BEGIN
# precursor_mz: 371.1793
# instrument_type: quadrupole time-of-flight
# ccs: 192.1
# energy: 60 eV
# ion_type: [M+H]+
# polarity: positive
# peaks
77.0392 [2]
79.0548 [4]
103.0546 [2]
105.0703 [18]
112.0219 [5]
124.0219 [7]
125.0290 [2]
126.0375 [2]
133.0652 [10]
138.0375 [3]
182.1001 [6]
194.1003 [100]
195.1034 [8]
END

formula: C21H26N2O2S
smiles: O=C(NCCc1nc(C2CCCCC2)cs1)C1CCOc2ccccc21
